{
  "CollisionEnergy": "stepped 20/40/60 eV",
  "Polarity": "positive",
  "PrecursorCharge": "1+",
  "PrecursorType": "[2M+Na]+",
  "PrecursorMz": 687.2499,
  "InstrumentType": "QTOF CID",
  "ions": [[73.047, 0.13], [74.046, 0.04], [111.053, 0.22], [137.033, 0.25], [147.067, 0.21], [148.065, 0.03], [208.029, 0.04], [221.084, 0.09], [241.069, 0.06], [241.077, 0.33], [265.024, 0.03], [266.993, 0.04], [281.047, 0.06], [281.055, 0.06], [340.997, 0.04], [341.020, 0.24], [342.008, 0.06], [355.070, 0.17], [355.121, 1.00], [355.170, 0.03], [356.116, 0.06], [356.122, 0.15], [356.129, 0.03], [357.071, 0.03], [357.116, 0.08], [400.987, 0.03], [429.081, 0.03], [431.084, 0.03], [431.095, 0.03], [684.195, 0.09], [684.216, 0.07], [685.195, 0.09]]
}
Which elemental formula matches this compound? C16H20N4O2S. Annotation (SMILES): CNC(=O)CNC(=O)Nc1nc(C)c(Cc2cccc(C)c2)s1.
